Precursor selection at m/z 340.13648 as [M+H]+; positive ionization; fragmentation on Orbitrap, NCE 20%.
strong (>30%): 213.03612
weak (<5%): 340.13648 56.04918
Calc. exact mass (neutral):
339.1286
Precursor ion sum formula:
C12H26N3O4S2+
Annotate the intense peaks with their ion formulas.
213.03612 C5H13N2O3S2+
Which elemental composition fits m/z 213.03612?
C5H13N2O3S2+
Seeing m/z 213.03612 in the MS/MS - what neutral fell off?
C7H13NO
Formula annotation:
C12H25N3O4S2
Unsaturation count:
2
Annotated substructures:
sulfonamide; urea
Output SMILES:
C1CS(=O)(=NS(C)(=O)=O)CCN1C(=O)NCC(C)(C)CC
